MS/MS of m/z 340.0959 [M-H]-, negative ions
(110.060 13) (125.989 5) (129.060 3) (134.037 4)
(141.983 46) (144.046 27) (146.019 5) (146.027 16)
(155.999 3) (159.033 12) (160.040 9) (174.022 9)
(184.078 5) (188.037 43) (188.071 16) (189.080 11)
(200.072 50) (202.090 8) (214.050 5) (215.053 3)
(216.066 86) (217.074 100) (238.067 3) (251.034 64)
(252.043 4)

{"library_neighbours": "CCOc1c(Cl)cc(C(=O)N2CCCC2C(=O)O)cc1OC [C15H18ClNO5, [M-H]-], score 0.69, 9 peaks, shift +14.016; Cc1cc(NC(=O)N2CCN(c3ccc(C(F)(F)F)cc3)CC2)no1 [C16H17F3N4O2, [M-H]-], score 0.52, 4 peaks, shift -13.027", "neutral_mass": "341.1030", "formula": "C16H20ClNO5", "precursor_ion": "C16H19ClNO5-", "fragments": "200.072 C12H10NO2-; 189.080 C11H11NO2-; 188.037 C10H6NO3-; 160.040 C9H6NO2-; 159.033 C9H5NO2-; 146.027 C8H4NO2-; 144.046 C9H6NO-; 110.060 C6H8NO-", "rdbe": "7", "smiles": "CCOc1c(Cl)cc(C(=O)N2CCCCC2C(=O)O)cc1OC", "instrument": "Bruker timsTOF Pro 2", "collision_energy": "60 eV", "ccs": "180.5"}
